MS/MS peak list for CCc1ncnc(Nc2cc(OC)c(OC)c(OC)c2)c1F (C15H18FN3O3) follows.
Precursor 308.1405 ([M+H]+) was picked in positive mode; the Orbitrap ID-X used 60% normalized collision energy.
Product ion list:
126.0583; 0.50 | 142.0771; 0.20 | 167.0612; 0.40 | 186.1024; 0.18 | 190.0771; 0.20 | 204.0928; 0.26
218.0722; 0.19 | 218.1087; 0.48 | 219.1163; 0.23 | 232.0878; 0.22 | 234.1037; 0.24 | 246.1035; 0.49
247.1113; 0.51 | 249.0905; 0.39 | 250.0983; 0.46 | 262.0984; 0.62 | 264.1141; 0.17 | 274.0986; 0.66
278.0937; 1.00 | 292.1093; 0.51
